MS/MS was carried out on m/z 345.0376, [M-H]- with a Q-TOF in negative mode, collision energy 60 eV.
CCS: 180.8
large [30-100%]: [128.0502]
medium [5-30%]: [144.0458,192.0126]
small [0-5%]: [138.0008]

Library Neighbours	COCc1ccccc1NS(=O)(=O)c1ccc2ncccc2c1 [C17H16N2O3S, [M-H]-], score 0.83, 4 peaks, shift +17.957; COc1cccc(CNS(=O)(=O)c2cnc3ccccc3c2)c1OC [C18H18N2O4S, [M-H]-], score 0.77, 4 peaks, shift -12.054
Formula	C16H14N2O3S2
Fragments	192.0126 C9H6NO2S-; 138.0008 C6H4NOS-; 128.0502 C9H6N-
Smiles	c1(S(=O)(=O)Nc2ccc(S(C)=O)cc2)ccc2ncccc2c1
